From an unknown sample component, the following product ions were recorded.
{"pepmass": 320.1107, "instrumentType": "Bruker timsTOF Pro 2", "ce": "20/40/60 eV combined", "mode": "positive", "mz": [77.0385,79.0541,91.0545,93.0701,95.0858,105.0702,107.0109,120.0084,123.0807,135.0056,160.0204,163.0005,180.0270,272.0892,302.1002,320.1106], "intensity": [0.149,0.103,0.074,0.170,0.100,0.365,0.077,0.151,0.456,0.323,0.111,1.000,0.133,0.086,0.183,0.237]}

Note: [M+H]+ assumed; M = 320.1107 - 1.0073 = 319.1034 Da.
Taking C14H16F3NO4 from the 56 candidates at 10 ppm (+0.9 ppm error, RDBE 6).
Peak-by-peak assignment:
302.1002 C14H15F3NO3+, loss of water (H2O)
163.0005 C6H2F3O2+, loss of C8H15NO2
135.0056 C5H2F3O+, loss of C9H15NO3
123.0807 C8H11O+, loss of C6H6F3NO3
120.0084 C6H2NO2+, loss of C8H15F3O2
105.0702 C8H9+, loss of C6H8F3NO4
93.0701 C7H9+, loss of C7H8F3NO4
Substructure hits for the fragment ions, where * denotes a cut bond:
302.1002 *C1CC(NC(=O)c2ccoc2C(F)(F)F)C12CCOCC2
163.0005 *C(=O)c1ccoc1C(F)(F)F
135.0056 *c1ccoc1C(F)(F)F
123.0807 *C1CC(*)C12CCOCC2
This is N-[(1R,3R)-3-hydroxy-7-oxaspiro[3.5]nonan-1-yl]-2-(trifluoromethyl)furan-3-carboxamide (C14H16F3NO4): O=C(NC1CC(O)C12CCOCC2)c1ccoc1C(F)(F)F
